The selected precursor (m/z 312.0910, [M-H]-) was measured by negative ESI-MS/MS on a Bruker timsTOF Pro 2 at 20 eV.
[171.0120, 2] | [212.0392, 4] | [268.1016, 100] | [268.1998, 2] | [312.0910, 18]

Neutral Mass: 313.0984
Formula: C14H19NO5S
Rdbe: 6
Groups: carboxylic acid; methoxy; sulfonamide; benzene ring; piperidine
Smiles: COc1cccc(S(=O)(=O)N2CC(C(=O)O)CCC2C)c1
